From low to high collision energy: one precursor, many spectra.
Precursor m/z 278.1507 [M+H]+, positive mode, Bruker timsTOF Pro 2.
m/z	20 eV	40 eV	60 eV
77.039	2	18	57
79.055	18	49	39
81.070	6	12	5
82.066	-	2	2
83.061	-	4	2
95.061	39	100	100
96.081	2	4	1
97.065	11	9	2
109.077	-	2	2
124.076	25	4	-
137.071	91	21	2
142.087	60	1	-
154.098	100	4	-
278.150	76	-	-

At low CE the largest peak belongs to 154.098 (C7H12N3O+); by high CE, 95.061 (C5H7N2+) is largest.
formula	C14H19N3O3
smiles	C(Cc1cnn(C)c1)C(=O)NC1CC(C(=O)O)C2CC12
